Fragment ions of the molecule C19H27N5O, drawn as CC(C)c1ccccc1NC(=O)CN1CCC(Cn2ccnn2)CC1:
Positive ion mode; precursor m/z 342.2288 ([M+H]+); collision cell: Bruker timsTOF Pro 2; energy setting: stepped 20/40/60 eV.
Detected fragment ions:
{"MZ": [82.066, 98.097, 106.065, 110.097, 118.066, 133.089, 134.060, 148.113, 179.129, 231.149, 273.197, 342.229],
 "ab": [6, 3, 5, 13, 2, 5, 2, 9, 10, 3, 100, 12]}
CCS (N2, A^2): 191.9
